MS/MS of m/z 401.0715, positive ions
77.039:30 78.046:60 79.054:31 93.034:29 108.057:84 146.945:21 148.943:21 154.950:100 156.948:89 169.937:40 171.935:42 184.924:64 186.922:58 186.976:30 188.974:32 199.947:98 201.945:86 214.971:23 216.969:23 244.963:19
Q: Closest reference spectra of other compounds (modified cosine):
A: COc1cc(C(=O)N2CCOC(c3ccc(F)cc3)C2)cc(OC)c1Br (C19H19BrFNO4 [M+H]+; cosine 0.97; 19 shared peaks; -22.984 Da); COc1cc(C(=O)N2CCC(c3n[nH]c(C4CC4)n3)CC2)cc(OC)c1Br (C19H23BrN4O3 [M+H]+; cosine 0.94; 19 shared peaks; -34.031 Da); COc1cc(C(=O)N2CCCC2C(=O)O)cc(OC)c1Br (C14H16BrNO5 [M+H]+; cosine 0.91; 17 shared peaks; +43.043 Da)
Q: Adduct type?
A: [M+H]+
Q: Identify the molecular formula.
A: C16H21BrN2O5
Q: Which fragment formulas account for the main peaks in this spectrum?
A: 199.947 C7H5BrO2+; 154.950 C6H4Br+; 108.057 C7H8O+
Q: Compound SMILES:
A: CCOC(=O)N1CCN(C(=O)c2cc(OC)c(Br)c(OC)c2)CC1
Q: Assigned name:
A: ethyl 4-(4-bromo-3,5-dimethoxybenzoyl)piperazine-1-carboxylate
Q: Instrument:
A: Bruker timsTOF Pro 2
Q: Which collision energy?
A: 60 eV
Q: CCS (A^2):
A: 191.6
